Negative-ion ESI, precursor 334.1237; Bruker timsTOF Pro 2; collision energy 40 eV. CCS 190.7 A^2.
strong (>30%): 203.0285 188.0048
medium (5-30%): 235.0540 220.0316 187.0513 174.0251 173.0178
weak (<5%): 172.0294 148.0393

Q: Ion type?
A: [M-H]-
Q: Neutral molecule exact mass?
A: 335.1304
Q: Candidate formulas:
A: C24H17NO (-0.1 ppm), C14H15F2N7O (+1.1 ppm), C16H21N3O3S (+1.8 ppm), C14H26NO4PS (-3.1 ppm), C9H18FN9O2S (+6.4 ppm); 59 CHNOPSFCl formulas within 10 ppm
Q: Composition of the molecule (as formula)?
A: C16H21N3O3S
Q: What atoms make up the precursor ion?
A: C16H20N3O3S-
Q: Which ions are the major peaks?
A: 235.0540 C11H11N2O2S-; 220.0316 C10H8N2O2S-; 203.0285 C10H7N2OS-; 173.0178 C9H5N2S-
Q: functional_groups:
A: methoxy, urea, benzene ring, thiazole
Q: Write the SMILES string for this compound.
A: c1cc(-c2csc(NC(=O)NC(C)(C)C)n2)c(OC)cc1OC
